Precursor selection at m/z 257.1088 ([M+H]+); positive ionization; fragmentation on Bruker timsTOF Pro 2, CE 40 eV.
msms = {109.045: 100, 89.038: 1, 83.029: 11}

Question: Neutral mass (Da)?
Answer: 256.1012
Question: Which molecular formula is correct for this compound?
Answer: C15H13FN2O
Question: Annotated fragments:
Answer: 109.045 C7H6F+
Question: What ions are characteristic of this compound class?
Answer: 109.045 = fluorobenzyl
Question: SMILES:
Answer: Cc1cc(C)n(Cc2cccc(F)c2)c(=O)c1C#N
